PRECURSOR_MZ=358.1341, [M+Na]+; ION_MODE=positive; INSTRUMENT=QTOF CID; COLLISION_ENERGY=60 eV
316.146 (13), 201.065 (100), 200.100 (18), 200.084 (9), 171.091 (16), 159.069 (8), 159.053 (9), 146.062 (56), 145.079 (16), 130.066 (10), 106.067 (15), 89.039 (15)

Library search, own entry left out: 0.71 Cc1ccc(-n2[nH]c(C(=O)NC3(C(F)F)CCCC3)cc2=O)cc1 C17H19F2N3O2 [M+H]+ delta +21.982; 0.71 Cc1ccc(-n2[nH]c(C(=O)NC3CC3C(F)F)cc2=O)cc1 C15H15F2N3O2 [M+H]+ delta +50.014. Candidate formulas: C12H25N5O2S2 (-0.3 ppm), C18H23FNO2P (-0.5 ppm), C17H19F2N3O2 (+1.0 ppm), C14H23F2N3O2S (-9.0 ppm); 46 CHNOPSFCl formulas within 10 ppm. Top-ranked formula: C17H19F2N3O2. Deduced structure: Cc1ccc(-n2[nH]c(C(=O)N3CCCCC3C(F)F)cc2=O)cc1.
